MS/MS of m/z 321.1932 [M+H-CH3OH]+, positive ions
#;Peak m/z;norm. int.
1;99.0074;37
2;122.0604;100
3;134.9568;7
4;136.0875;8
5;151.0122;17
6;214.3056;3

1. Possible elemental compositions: C17H28N4O4 (+3.1 ppm), C14H32N4O4S (-6.5 ppm), C16H32O8 (+6.9 ppm), C12H26F2N8O2 (-7.2 ppm), C22H28N2O2 (-8.3 ppm); 29 CHNOPSFCl formulas within 10 ppm
2. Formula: C17H28N4O4
3. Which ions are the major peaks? 136.0875 C7H10N3+, 122.0604 C7H8NO+
4. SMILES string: COCC1(CC(=O)NCC2CC(c3nn(C)c(=O)n3C)CC2O)CC1
5. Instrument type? Bruker timsTOF Pro 2
6. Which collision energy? 40 eV
7. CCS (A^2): 173.3
